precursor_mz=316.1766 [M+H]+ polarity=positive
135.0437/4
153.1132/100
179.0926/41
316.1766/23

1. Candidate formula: C16H21N5O2
2. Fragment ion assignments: 179.0926 C8H11N4O+, 153.1132 C7H13N4+, 135.0437 C8H7O2+
3. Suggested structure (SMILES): CCOc1ccc(NC(=O)NCc2nccc(N(C)C)n2)cc1
4. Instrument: Orbitrap ID-X
5. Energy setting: NCE 20
